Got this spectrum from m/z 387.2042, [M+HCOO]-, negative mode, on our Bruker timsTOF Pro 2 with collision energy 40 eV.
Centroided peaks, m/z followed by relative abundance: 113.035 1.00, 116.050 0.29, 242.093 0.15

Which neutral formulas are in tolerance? C11H28ClFN8O (+0.4 ppm), C19H26N4O2 (+1.2 ppm), C15H31FO7 (+1.8 ppm), C13H28F2N4O4 (-5.4 ppm); 33 CHNOPSFCl formulas within 10 ppm
Neutral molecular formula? C19H26N4O2
Q: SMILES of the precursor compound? C(=O)(NCCc1cccc(C#N)c1)NC(C)C(=O)N1CCCCC1C
